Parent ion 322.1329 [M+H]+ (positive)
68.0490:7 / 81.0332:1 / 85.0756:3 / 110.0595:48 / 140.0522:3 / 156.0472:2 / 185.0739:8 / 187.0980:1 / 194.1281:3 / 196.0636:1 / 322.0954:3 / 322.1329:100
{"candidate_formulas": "C14H19N5O2S (-1.0 ppm), C8H18F3N5O5 (-1.2 ppm), C22H15N3 (-3.0 ppm); 22 CHNOPSFCl formulas within 5 ppm", "formula": "C14H19N5O2S", "groups": "amide, tertiary amine, piperazine", "smiles": "Cc1nnsc1C(=O)N1CCN(Cc2c(C)noc2C)CC1", "instrument": "Orbitrap ID-X", "collision_energy": "NCE 20"}
